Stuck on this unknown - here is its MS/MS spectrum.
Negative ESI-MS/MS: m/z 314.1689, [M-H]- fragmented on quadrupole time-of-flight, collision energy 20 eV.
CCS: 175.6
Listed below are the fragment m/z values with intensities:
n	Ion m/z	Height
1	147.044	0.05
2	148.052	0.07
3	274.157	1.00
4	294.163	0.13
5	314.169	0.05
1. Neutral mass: 315.1758
2. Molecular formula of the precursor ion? C15H22F2N3O2-
3. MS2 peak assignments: 294.163 C15H21FN3O2-; 274.157 C15H20N3O2-; 148.052 C7H6N3O-
4. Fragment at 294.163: C15H21FN3O2-
5. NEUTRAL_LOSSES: FH (hydrogen fluoride) to 294.163
6. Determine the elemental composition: C15H23F2N3O2
7. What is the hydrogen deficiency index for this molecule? 5
8. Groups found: amide; pyrazole
9. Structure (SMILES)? CCC1CCCCC1OCC(=O)Nc1c(C(F)F)n[nH]c1C
